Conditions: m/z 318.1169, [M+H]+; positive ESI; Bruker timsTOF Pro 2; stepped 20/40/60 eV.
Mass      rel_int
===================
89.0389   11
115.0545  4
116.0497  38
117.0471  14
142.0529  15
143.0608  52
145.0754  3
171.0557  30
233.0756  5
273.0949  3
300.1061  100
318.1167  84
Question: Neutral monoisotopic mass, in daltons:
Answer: 317.1088
Question: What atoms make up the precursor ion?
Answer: C15H14F2N5O+
Question: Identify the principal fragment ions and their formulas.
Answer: 300.1061 C15H12F2N5+, 171.0557 C10H7N2O+, 145.0754 C9H9N2+, 143.0608 C9H7N2+, 89.0389 C7H5+
Question: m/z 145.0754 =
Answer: C9H9N2+
Question: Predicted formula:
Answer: C15H13F2N5O
Question: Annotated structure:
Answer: O=C(Nc1ccn(CC(F)F)n1)c1cccc(-n2cccn2)c1
